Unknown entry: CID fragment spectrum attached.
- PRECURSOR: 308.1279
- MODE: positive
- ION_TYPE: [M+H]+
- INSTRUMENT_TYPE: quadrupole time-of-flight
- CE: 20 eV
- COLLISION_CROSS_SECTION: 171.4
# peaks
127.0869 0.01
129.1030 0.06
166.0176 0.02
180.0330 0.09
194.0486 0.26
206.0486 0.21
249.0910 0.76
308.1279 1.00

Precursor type [M+H]+; M(neutral) = 308.1279 - 1.0073 = 307.1206 Da.
Formula: C14H18ClN5O, +2.1 ppm, RDBE 8 (one of 39 candidates at 10 ppm).
Subformula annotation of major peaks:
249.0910 C12H14ClN4+, loss of C2H5NO
206.0486 C10H9ClN3+, loss of C4H10N2O
194.0486 C9H9ClN3+, loss of C5H10N2O
180.0330 C8H7ClN3+, loss of C6H12N2O
129.1030 C6H13N2O+, loss of C8H6ClN3
Substructures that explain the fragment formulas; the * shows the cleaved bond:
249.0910 *CN1CCCN(c2ncc(C#N)cc2Cl)CC1
The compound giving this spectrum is 2-[4-(3-chloro-5-cyanopyridin-2-yl)-1,4-diazepan-1-yl]-N-methylacetamide, C14H18ClN5O, SMILES CNC(=O)CN1CCCN(c2ncc(C#N)cc2Cl)CC1.
